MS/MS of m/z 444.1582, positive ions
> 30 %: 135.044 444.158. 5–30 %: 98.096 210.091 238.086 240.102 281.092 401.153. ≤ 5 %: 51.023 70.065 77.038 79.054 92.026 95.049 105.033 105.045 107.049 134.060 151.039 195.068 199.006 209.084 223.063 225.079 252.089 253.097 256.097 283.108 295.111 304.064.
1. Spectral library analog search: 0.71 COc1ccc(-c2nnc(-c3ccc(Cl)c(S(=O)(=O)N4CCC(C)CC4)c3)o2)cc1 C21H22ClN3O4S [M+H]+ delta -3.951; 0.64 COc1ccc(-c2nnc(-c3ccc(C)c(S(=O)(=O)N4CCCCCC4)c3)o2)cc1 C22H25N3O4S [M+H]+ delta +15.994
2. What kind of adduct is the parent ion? [M+H]+
3. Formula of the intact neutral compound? C22H25N3O5S
4. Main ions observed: 281.092 C16H13N2O3+; 98.096 C6H12N+; 95.049 C6H7O+; 92.026 C6H4O+; 77.038 C6H5+
5. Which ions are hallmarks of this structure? 77.038 = phenyl
6. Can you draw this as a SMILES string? COc1ccccc1-c1nnc(-c2ccc(OC)c(S(=O)(=O)N3CCCCCC3)c2)o1
7. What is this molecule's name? 1-{2-METHOXY-5-[5-(2-METHOXYPHENYL)-1,3,4-OXADIAZOL-2-YL]BENZENESULFONYL}AZEPANE
8. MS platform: Orbitrap ID-X, MSn scans merged into one pseudo-MS2
9. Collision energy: NCE 20/40/45/60 merged
